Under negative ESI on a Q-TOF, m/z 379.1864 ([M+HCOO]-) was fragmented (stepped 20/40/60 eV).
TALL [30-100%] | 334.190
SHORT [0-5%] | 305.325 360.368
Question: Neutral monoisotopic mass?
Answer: 334.1893
Question: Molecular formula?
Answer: C18H26N2O4
Question: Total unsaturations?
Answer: 7
Question: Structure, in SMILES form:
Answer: COCC1CN(C(=O)c2ccc(CNC(C)=O)cc2)CC(C)(C)O1
Question: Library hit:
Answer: N-({4-[6-(methoxymethyl)-2,2-dimethylmorpholine-4-carbonyl]phenyl}methyl)acetamide
